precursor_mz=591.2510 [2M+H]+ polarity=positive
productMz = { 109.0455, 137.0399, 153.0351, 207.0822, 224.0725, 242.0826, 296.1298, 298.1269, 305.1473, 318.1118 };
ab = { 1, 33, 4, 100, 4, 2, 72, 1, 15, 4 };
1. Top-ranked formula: C15H18FNO4
2. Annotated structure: CN(CC(=O)O)C(=O)c1ccc(F)c(COCC2CC2)c1
3. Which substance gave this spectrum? 2-(1-{3-[(cyclopropylmethoxy)methyl]-4-fluorophenyl}-N-methylformamido)acetic acid
4. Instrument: Bruker timsTOF Pro 2
5. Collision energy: stepped 20/40/60 eV
6. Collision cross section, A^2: 231.6
